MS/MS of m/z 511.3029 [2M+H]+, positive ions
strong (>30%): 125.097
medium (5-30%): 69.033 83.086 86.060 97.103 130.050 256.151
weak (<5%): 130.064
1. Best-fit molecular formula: C13H21NO4
2. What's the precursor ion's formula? C26H43N2O8+
3. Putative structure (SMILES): CC1(C)C(C(=O)N2CCOC(C(=O)O)C2)C1(C)C
4. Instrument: Bruker timsTOF Pro 2
5. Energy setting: 60 eV
6. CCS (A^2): 208.1
